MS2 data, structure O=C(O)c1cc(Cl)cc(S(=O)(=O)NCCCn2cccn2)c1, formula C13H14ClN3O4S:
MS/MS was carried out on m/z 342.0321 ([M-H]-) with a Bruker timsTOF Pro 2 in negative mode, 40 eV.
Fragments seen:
63.963 <0.07>(O2S-) 64.971 <0.19>(HO2S-) 67.031 <1.00>(C3H3N2-) 111.000 <0.11>(C6H4Cl-) 126.012 <0.05> 174.962 <0.28>(C6H4ClO2S-) 188.049 <0.55>(C6H10N3O2S-) 189.974 <0.63>(C6H5ClNO2S-) 298.043 <0.24>(C12H13ClN3O2S-)
CCS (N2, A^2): 171.3
